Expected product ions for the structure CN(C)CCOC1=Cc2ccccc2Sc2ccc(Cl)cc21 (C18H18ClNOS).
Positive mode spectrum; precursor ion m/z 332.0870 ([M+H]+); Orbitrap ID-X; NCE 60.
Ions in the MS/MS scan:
**S (30-100%)** 72.0805
**M (5-30%)** 44.0494,70.0649
**W (0-5%)** 42.0338,56.0493,57.0571
